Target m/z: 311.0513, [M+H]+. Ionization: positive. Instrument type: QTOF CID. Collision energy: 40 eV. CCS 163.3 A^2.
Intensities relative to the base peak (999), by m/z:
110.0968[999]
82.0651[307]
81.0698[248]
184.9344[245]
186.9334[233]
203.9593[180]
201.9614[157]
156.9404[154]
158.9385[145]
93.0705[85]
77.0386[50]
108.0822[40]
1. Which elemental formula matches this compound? C12H15BrN4O
2. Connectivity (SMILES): O=C(NC1CCNC12CCC2)c1ncc(Br)cn1
